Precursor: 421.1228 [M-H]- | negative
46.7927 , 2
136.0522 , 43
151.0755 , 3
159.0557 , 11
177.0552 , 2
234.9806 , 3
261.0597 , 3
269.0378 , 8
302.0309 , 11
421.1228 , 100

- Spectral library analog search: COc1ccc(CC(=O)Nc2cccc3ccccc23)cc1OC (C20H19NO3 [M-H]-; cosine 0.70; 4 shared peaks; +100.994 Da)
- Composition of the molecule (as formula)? C23H22N2O4S
- Identify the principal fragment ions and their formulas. 269.0378 C14H9N2O2S-, 159.0557 C9H7N2O-, 136.0522 C8H8O2-
- Top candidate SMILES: COc1ccc(CC(=O)Nc2ccc3c(c2)N(C(=O)c2cccs2)CC3)cc1OC
- Which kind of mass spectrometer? Orbitrap ID-X
- CE: 20% (normalized)
